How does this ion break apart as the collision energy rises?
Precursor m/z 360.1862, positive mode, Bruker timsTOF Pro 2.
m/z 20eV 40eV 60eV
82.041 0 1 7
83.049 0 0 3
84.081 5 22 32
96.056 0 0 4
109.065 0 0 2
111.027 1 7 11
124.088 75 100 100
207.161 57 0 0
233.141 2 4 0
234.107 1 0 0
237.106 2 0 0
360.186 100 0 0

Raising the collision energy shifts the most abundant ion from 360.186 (C18H26N5OS+) to 124.088 (C6H10N3+).
What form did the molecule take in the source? [M+H]+
Identify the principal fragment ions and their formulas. 207.161 C11H19N4+; 124.088 C6H10N3+; 111.027 C6H7S+; 84.081 C5H10N+
What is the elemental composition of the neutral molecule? C18H25N5OS
Top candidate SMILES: C1CCCc2nnc(C3CCCCN3C(=O)NCc3cc(C)cs3)n21
Compound: N-[(4-methylthiophen-2-yl)methyl]-2-{5H,6H,7H,8H-[1,2,4]triazolo[4,3-a]pyridin-3-yl}piperidine-1-carboxamide
